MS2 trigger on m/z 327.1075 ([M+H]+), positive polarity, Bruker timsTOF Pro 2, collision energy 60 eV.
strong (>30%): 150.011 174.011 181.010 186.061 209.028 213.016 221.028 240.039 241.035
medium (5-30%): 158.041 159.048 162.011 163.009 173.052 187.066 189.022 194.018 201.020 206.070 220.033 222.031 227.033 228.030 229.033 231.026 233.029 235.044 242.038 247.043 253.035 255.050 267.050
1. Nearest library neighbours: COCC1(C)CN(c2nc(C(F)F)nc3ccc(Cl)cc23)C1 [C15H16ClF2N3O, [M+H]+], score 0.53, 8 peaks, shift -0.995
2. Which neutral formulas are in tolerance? C16H17ClF2N2O (+1.5 ppm), C14H13F3N4O2 (+3.6 ppm), C6H18ClF3N8S (-4.1 ppm), C16H19FO4S (+4.3 ppm), C11H17F3N4O2S (-6.8 ppm); 64 CHNOPSFCl formulas within 10 ppm
3. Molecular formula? C16H17ClF2N2O
4. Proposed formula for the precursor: C16H18ClF2N2O+
5. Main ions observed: 267.050 C13H10ClF2N2+; 255.050 C12H10ClF2N2+; 241.035 C11H8ClF2N2+; 240.039 C12H9ClF2N+; 235.044 C12H9ClFN2+; 221.028 C11H7ClFN2+; 209.028 C10H7ClFN2+; 174.011 C10H5ClN+
6. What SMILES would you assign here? CC1CCN(c2cc(C(F)F)nc3ccc(Cl)cc23)C1CO
